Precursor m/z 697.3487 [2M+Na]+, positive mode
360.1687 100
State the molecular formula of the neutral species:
C20H23N3O2
Precursor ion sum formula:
C40H46N6NaO4+
MS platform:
Bruker timsTOF Pro 2
CE:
20 eV
Collision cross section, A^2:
258.4
